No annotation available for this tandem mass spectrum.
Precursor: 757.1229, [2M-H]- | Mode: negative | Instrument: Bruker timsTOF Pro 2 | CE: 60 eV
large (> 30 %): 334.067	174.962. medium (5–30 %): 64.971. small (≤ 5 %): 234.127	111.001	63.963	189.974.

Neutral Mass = 379.0645
Precursor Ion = C36H35Cl2N2O8S2-
Fragments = 174.962 C6H4ClO2S-, 64.971 HO2S-
Formula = C18H18ClNO4S
Rdbe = 10
Groups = carboxylic acid, sulfonamide, benzene ring, piperidine, aryl chloride
Name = 1-(3-chlorobenzenesulfonyl)-4-phenylpiperidine-4-carboxylic acid
Smiles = c1ccccc1C1(C(=O)O)CCN(S(=O)(=O)c2cccc(Cl)c2)CC1
